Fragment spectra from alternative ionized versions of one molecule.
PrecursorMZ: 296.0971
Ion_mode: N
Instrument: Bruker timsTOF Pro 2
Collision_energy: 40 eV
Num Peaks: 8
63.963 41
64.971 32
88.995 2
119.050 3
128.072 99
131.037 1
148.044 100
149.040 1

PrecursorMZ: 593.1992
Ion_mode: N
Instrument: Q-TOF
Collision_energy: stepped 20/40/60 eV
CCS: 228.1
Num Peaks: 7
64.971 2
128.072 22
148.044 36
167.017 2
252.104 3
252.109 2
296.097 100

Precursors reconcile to 297.1044 from 296.0971 as [M-H]-; 297.1032 from 593.1992 as [2M-H]-.
Which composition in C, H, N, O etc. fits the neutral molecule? C14H19NO4S
Major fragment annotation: from the [M-H]- precursor, 148.044 C5H10NO2S-, 128.072 C6H10NO2-, 64.971 HO2S-, 63.963 O2S-
Output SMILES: O=C(O)C1CCCN(S(=O)(=O)CCc2ccccc2)C1
